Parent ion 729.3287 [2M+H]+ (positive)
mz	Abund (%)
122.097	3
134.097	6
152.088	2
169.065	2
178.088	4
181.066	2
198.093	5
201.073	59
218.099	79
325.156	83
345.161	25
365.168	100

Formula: C19H22F2N2O3
Fragments: 345.161 C19H22FN2O3+, 198.093 C10H13FNO2+, 134.097 C9H12N+, 122.097 C8H12N+
Smiles: COc1cc(CCNC(=O)Nc2ccc(C)cc2C)ccc1OC(F)F
Instrument: Bruker timsTOF Pro 2
Collision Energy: 40 eV
Ccs: 261.6
